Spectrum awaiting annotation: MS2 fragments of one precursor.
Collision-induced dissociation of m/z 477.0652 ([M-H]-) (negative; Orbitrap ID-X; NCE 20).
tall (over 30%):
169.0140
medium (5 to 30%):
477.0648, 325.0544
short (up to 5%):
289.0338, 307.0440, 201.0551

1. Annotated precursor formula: C21H17O13-
2. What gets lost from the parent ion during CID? C7H4O4 (a galloyl unit) to 325.0544
3. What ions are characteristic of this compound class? 169.0140 = gallate
4. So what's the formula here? C21H18O13
5. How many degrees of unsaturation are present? 13
6. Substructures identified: carboxylic acid, ester, phenol, alcohol, benzene ring
7. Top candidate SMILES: O=C(O)C1=CC(O)C(OC(=O)c2cc(O)c(O)c(O)c2)C(OC(=O)c2cc(O)c(O)c(O)c2)C1
8. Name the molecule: 3,4-Di-o-galloylshikimicacid
9. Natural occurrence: Castanopsis sieboldii, Castanopsis cuspidata
